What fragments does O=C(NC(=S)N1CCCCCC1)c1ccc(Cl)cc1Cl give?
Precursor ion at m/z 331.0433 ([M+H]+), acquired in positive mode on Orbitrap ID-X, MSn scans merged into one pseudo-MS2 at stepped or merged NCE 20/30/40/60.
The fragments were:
small peaks (0-5%): 41.0386 [C3H5+]; 44.9793 [CHS+]; 53.0385 [C4H5+]; 80.0493; 91.0540; 98.0962 [C6H12N+]; 108.0806; 172.9554 [C7H3Cl2O+]; 331.0431 [C14H17Cl2N2OS+]
mid-size peaks (5-30%): 83.0853 [C6H11+]; 109.0883
big peaks (30-100%): 55.0541 [C4H7+]; 71.9901 [C2H2NS+]; 142.0684 [C7H12NS+]
